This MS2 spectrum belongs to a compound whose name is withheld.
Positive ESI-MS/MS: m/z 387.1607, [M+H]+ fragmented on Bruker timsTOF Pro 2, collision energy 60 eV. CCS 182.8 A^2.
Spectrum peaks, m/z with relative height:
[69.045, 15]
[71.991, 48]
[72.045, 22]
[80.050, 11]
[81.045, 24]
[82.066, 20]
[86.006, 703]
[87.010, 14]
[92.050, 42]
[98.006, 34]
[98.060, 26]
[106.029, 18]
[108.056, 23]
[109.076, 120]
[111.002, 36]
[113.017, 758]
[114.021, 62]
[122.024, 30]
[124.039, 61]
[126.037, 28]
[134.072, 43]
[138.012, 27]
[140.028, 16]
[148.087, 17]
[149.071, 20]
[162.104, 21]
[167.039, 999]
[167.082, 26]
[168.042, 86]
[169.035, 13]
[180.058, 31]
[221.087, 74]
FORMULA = C18H22N6O2S
SMILES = CN(C)C(=O)c1ccc(OC2CCN(c3nn4cc(C)nc4s3)CC2)nc1
